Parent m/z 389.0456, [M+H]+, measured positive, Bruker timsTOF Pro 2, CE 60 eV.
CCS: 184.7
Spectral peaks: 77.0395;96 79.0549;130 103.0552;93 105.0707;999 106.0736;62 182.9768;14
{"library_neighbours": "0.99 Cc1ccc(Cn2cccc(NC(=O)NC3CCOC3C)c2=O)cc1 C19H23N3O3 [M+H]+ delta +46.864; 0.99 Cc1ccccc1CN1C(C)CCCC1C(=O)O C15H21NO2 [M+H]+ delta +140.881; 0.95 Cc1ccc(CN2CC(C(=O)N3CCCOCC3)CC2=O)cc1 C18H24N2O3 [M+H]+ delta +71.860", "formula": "C19H14Cl2N2O3", "fragments": "105.0707 C8H9+; 103.0552 C8H7+; 79.0549 C6H7+; 77.0395 C6H5+", "diagnostic_ions": "77.0395 = phenyl", "groups": "ester; benzene ring; aryl chloride", "smiles": "Cc1cccc(COC(=O)c2ccccc2-n2ncc(Cl)c(Cl)c2=O)c1"}
